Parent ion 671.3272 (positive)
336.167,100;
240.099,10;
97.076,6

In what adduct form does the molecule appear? [2M+H]+. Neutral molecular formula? C15H21N5O4. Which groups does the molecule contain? amide; imide; urea; morpholine; pyrazole. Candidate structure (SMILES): Cc1n[nH]c(C)c1C1COCCN1C(=O)CN1C(=O)CN(C)C1=O. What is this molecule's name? 3-{2-[3-(3,5-dimethyl-1H-pyrazol-4-yl)morpholin-4-yl]-2-oxoethyl}-1-methylimidazolidine-2,4-dione. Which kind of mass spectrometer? Bruker timsTOF Pro 2. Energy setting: 20 eV. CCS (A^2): 248.6.
